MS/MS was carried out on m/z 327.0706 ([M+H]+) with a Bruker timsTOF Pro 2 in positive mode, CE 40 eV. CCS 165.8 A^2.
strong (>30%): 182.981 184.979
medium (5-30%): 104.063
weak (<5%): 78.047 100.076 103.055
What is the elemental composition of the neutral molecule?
C14H19BrN2O2
Fragment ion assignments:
182.981 C8H8Br+; 104.063 C8H8+; 103.055 C8H7+
Identify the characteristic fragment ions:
100.076 = methylene-morpholinium
Connectivity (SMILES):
Cc1ccc(CN2CC(C)OC(C(N)=O)C2)c(Br)c1
